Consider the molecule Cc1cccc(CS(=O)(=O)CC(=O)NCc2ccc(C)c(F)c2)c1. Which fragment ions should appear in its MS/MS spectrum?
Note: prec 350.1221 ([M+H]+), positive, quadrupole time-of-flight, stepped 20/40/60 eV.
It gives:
77.0386 (13) C6H5+ / 79.0547 (11) C6H7+
103.0546 (16) C8H7+ / 105.0703 (100) C8H9+
123.0610 (87) C8H8F+ / 192.0936 (3)
197.0755 (3) / 227.1227 (10)
